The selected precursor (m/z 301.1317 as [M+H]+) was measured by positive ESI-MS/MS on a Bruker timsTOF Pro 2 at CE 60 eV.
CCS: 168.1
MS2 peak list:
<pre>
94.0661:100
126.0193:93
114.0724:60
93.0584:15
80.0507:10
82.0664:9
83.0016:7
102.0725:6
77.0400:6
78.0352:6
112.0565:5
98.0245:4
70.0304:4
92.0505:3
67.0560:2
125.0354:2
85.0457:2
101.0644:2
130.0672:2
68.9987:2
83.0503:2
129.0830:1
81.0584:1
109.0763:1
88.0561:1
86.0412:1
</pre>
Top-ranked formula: C12H17FN4O4
What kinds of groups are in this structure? amide; methoxy; tertiary amine; pyrrolidine
Top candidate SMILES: COc1cc(C(=O)NCC2CC(F)CN2CC(N)=O)on1
